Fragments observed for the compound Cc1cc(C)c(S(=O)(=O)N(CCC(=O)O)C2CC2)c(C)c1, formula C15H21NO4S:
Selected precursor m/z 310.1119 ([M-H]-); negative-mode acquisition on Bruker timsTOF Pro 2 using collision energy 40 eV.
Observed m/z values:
238.0910 = 59 [C12H16NO2S-] | 183.0491 = 100 [C9H11O2S-] | 144.0810 = 2 | 119.0870 = 58 [C9H11-] | 117.9967 = 4 [C3H4NO2S-] | 64.9713 = 12 [HO2S-] | 63.9633 = 10 [O2S-]
Collision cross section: 172.7
